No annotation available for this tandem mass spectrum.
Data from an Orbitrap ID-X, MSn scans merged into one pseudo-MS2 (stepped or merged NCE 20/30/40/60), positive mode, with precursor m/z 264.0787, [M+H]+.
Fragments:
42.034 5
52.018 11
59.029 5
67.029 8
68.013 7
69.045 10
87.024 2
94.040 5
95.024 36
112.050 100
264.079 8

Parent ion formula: C9H12F2N3O4+
What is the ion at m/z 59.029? C3H4F+
Proposed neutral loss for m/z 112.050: C5H6F2O3
Neutral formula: C9H11F2N3O4
Sum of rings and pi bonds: 5
Can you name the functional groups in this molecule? alcohol; pyrimidine
Enter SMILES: Nc1ccn(C2OC(CO)C(O)C2(F)F)c(=O)n1
Can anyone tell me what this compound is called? gemcitabine
